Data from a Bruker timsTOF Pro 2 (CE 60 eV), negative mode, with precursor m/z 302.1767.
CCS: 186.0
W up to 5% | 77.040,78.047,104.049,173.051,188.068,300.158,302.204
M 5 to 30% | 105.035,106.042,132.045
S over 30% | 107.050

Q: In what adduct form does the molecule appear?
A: [M-H]-
Q: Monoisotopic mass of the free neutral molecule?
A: 303.1834
Q: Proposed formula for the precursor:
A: C18H24NO3-
Q: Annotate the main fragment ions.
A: 132.045 C8H6NO-, 107.050 C7H7O-, 106.042 C7H6O-, 105.035 C7H5O-, 77.040 C6H5-
Q: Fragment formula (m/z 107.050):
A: C7H7O-
Q: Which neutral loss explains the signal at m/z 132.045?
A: C10H18O2
Q: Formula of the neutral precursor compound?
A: C18H25NO3
Q: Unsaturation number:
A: 7
Q: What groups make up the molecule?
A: amide; phenol; benzene ring
Q: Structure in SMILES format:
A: Cc1ccc(O)cc1C(=O)NC1CCOC2(CCCCC2)C1
